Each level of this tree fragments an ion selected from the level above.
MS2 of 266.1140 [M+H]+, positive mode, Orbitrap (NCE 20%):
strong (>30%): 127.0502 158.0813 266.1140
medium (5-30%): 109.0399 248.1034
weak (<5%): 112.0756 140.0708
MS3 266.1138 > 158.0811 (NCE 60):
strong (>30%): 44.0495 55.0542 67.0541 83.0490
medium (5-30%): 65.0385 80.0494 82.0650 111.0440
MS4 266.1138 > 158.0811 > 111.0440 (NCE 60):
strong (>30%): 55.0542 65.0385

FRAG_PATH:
C12H16N3O4+ -(C5H4N2O)-> C7H12NO3+ -(CH5NO)-> C6H7O2+
What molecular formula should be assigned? C12H15N3O4
SMILES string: N1(C(=O)c2c[nH]c(C)n2)CC2COCC2(C(=O)O)C1
